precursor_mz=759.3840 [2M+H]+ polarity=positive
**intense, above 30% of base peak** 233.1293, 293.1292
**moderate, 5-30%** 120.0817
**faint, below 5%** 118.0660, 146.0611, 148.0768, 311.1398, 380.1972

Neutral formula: C22H25N3O3. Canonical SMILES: Cc1ccc(C(=O)N2CCOCC2)cc1NCC(=O)N1CCc2ccccc21. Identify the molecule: 1-(2,3-dihydro-1H-indol-1-yl)-2-{[2-methyl-5-(morpholine-4-carbonyl)phenyl]amino}ethan-1-one. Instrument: Bruker timsTOF Pro 2. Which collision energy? 60 eV. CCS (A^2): 271.1.
